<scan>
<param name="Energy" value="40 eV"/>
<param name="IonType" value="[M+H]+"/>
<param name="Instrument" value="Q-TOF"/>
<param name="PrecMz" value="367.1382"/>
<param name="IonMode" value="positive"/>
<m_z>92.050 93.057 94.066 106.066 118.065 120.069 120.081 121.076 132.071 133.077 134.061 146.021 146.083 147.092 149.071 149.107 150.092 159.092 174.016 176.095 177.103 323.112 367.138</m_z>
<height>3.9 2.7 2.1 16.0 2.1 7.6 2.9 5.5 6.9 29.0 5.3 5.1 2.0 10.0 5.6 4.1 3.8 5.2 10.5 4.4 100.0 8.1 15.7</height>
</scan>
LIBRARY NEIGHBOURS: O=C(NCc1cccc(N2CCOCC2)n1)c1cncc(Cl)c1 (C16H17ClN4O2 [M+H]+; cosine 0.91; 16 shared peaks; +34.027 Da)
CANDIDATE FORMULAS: C14H26F4O2S2 (-0.3 ppm), C17H17F3N4O2 (+1.5 ppm), C15H28ClN2O2PS (+3.2 ppm), C17H23N2O5P (-9.7 ppm); 101 CHNOPSFCl formulas within 10 ppm
FORMULA: C17H17F3N4O2
SMILES: O=C(NCc1cccc(N2CCOCC2)n1)c1cncc(C(F)(F)F)c1
